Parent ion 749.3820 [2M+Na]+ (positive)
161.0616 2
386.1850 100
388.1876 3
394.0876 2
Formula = C19H26FN3O3
Fragments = 386.1850 C19H26FN3NaO3+
Instrument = Bruker timsTOF Pro 2
Collision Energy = stepped 20/40/60 eV
Ccs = 261.4
